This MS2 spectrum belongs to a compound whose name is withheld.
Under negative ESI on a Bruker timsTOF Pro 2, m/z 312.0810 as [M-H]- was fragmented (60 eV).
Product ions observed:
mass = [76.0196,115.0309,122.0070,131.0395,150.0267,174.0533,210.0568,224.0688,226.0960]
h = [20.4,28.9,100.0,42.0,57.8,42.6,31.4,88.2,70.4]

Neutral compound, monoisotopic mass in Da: 313.0885
State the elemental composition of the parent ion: C16H14N3O2S-
Major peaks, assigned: 150.0267 C7H6N2S-, 122.0070 C6H4NS-
Write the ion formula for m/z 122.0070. C6H4NS-
Interpret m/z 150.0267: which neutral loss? C9H8NO2
What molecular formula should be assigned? C16H15N3O2S
Unsaturation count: 11
Groups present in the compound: amide, phenol, aniline nitrogen, nitrile, benzene ring, thiophene
Give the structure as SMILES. Cc1ccc(C(=O)N2CCc3c(sc(N)c3C#N)C2)cc1O
